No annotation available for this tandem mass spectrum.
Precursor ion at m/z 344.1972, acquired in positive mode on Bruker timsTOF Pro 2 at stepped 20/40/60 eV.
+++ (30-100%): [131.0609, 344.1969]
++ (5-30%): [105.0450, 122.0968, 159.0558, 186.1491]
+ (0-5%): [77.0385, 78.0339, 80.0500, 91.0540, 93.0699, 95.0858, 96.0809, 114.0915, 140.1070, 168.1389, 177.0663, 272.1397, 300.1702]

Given [M+H]+, one obtains M = 344.1972 - 1.0073 = 343.1899 Da.
Filtering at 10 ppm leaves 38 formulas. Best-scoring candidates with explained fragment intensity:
C19H25N3O3 +1.0 ppm, 97%
C13H26N7O2P +4.0 ppm, 85%
C12H22FN9O2 +5.5 ppm, 86%
C15H21N9O +8.8 ppm, 86%
Formula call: C19H25N3O3 | +1.0 ppm | RDBE 9
Interpreting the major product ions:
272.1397 C15H18N3O2+, loss of C4H8O
186.1491 C10H20NO2+, loss of C9H6N2O
159.0558 C9H7N2O+, loss of C10H19NO2
131.0609 C8H7N2+, loss of C11H19NO3
122.0968 C8H12N+, loss of C11H14N2O3
93.0699 C7H9+, loss of C12H17N3O3
78.0339 C5H4N+, loss of C14H22N2O3
These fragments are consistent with 1-{1-ethoxy-3-hydroxy-7-azaspiro[3.5]nonan-7-yl}-2-{imidazo[1,2-a]pyridin-2-yl}ethan-1-one, C19H25N3O3 (CCOC1CC(O)C12CCN(C(=O)Cc1cn3ccccc3n1)CC2).
